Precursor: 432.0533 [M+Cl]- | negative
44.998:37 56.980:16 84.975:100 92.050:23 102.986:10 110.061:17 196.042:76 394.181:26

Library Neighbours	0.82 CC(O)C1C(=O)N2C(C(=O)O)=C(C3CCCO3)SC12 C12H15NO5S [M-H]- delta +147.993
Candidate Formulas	C17H19NO8S (+1.9 ppm), C11H17F6N5S2 (+2.4 ppm), C8H16ClF4N9OS (+4.0 ppm); 92 CHNOPSFCl formulas within 5 ppm
Formula	C17H19NO8S
Fragments	84.975 C3HOS-, 44.998 CHO2-
Rdbe	9
Class	Organic acids and derivatives > Carboxylic acids and derivatives > Amino acids, peptides, and analogues
Smiles	Cc1oc(=O)oc1COC(=O)C1=C(C2CCCO2)SC2C(C(C)O)C(=O)N12
Instrument	Orbitrap ID-X, MSn scans merged into one pseudo-MS2
Collision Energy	merged NCE 15/20/40/60
